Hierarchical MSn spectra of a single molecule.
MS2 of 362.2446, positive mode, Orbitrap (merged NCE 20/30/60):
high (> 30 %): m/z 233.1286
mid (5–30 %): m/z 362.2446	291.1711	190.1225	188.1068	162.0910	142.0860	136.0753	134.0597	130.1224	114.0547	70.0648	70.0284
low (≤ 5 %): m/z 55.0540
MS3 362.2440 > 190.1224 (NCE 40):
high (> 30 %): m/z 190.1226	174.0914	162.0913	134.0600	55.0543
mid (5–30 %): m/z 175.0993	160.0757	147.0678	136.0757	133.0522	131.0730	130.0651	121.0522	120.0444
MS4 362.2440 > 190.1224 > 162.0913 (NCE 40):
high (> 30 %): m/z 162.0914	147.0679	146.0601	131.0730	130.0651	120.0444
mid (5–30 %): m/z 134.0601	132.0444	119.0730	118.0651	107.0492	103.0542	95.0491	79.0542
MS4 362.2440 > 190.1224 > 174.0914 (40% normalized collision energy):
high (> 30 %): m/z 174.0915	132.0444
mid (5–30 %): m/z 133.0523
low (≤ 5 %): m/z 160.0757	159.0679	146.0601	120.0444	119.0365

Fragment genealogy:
C20H32N3O3+ -(C8H16N2O2)-> C12H16NO+ -(C2H4)-> C10H12NO+
C20H32N3O3+ -(C8H16N2O2)-> C12H16NO+ -(CH4)-> C11H12NO+
Ionized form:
[M+H]+
What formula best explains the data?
C20H31N3O3
SMILES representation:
COc1ccccc1N1CCC(NC(=O)N2CCCC2CC(C)O)CC1
